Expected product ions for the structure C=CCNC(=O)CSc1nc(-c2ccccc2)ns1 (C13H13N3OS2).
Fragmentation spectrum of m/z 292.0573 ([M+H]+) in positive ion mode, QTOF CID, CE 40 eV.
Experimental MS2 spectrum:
m/z 76.952/21  77.039/3  84.045/5  85.011/2  88.952/2  102.038/3  103.963/100  104.050/43  130.033/10  136.022/9  144.081/6  163.033/9  207.005/6.
CCS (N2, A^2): 164.7
